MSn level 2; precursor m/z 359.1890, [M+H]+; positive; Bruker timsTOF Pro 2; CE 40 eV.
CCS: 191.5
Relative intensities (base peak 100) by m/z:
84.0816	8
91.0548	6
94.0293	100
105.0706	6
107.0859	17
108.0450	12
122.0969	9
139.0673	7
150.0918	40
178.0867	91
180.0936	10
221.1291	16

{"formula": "C19H23FN4O2", "smiles": "CC(C)Cc1cc(C(=O)N2CCN(c3ccc(F)cn3)CC2)cc(O)n1", "name": "4-[4-(5-fluoropyridin-2-yl)piperazine-1-carbonyl]-6-(2-methylpropyl)pyridin-2-ol"}
